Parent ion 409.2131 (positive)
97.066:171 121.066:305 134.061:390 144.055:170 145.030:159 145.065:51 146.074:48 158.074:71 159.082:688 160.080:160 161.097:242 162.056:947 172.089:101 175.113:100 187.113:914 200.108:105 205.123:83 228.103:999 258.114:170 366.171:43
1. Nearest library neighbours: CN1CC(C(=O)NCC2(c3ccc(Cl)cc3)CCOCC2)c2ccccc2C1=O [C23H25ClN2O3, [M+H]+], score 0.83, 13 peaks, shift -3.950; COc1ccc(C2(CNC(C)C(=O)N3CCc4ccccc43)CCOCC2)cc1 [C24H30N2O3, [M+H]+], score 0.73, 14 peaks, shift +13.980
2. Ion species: [M+H]+
3. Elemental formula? C24H28N2O4
4. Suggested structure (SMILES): COc1ccc(C2(CNC(=O)C3CN(C)C(=O)c4ccccc43)CCOCC2)cc1
5. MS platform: Bruker timsTOF Pro 2
6. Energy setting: 40 eV
7. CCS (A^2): 188.2
